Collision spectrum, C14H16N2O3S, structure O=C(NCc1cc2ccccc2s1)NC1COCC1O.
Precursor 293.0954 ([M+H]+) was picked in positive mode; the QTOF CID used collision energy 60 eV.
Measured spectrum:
s (> 30 %): 147.0272 [C9H7S+] | m (5–30 %): 68.9807, 103.0549, 115.0551 | w (≤ 5 %): 77.0396 [C6H5+], 104.0713 [C4H10NO2+], 121.0113
Ion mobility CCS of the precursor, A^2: 164.3
